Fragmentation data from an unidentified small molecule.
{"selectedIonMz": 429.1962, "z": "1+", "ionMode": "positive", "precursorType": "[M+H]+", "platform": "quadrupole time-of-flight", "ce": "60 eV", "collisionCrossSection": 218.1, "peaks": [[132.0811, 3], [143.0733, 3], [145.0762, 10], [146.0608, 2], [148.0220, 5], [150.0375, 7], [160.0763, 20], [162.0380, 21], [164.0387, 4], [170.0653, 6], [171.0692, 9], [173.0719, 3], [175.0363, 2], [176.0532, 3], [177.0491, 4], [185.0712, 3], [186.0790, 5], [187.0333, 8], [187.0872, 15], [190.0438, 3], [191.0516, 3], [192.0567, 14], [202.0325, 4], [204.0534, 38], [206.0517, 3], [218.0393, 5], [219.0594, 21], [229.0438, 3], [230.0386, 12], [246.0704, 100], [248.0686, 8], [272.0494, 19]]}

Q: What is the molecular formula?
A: C22H28N4O3S
Q: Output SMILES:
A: CC(C)(CNC(=O)Nc1nc(-c2ccc3c(c2)CCC(=O)N3)cs1)C1CCOCC1
